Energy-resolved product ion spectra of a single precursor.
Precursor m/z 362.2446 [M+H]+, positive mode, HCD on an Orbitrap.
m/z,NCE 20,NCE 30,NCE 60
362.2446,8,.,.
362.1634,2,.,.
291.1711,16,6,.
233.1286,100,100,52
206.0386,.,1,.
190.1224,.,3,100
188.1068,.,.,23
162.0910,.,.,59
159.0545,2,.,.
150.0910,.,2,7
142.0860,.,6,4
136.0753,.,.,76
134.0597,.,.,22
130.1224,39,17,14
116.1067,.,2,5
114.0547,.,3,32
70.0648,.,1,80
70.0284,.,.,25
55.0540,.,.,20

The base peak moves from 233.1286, C13H17N2O2+, at the lowest energy to 190.1224, C12H16NO+, at the highest.
Formula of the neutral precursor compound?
C20H31N3O3
Translate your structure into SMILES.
COc1ccccc1N1CCC(NC(=O)N2CCCC2CC(C)O)CC1
